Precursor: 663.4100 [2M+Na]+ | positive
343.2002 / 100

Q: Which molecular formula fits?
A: C18H28N2O3
Q: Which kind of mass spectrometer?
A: Bruker timsTOF Pro 2
Q: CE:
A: 60 eV
Q: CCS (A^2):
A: 264.8
